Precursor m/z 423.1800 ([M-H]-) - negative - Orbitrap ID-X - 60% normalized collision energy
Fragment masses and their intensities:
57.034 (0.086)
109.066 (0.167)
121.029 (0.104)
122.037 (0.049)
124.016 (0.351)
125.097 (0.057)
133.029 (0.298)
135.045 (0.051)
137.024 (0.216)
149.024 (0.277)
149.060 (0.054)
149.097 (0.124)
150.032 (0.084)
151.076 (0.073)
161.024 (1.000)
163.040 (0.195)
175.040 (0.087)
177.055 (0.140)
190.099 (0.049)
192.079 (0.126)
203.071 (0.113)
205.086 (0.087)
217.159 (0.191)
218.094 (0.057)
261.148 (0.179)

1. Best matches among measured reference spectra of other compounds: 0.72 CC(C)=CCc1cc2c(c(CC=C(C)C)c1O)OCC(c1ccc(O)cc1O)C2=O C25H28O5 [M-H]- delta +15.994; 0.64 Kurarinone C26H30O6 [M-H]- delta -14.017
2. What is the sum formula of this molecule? C25H28O6
3. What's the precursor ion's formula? C25H27O6-
4. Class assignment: Isoflavonoids / Isoflavans
5. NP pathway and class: Shikimates and Phenylpropanoids / Isoflavonoids
6. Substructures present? ketone; phenol; benzene ring; prenyl
7. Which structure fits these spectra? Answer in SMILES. C(Cc1c(O)c(CC=C(C)C)c(O)c2c1OCC(c1ccc(O)cc1O)C2=O)=C(C)C
8. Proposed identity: Orientanol E
9. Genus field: Erythrina
